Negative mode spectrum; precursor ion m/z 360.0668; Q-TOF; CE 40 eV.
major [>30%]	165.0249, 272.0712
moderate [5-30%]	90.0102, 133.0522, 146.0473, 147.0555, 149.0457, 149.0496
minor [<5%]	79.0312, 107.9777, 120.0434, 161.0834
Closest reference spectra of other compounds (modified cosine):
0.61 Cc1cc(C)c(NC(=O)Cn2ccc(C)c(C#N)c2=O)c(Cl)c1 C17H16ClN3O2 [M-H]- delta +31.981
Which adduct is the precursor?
[M-H]-
Calculate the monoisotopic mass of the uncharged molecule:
361.0764
Best-fit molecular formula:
C16H16ClN5OS
Precursor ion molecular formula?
C16H15ClN5OS-
Main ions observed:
165.0249 C6H5N4S-, 133.0522 C6H5N4-
Unsaturation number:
11
Best-matching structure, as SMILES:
CC(Sc1ncnc2c1cnn2C)C(=O)NCc1ccc(Cl)cc1
